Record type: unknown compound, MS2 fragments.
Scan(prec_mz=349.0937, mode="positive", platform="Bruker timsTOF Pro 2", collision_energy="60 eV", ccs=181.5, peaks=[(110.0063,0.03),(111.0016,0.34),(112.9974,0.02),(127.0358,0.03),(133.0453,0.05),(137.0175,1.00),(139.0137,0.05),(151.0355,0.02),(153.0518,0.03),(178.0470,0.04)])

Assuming [M+H]+, what neutral mass results? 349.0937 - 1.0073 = 348.0864 Da.
Of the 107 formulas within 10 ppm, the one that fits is C16H14F2N4OS (+2.3 ppm, RDBE 11).
Explaining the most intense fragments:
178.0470 C10H6F2N+, loss of C6H9N3OS
153.0518 C9H7F2+, loss of C7H8N4OS
133.0453 C9H6F+, loss of C7H9FN4OS
127.0358 C7H5F2+, loss of C9H10N4OS
Fragment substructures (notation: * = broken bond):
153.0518 *CCc1c(F)cc(F)cc1C*
Hence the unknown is Fc1cc(F)cc2c1CCN(C(=O)NCc1cn3ccsc3n1)C2, corresponding to C16H14F2N4OS.
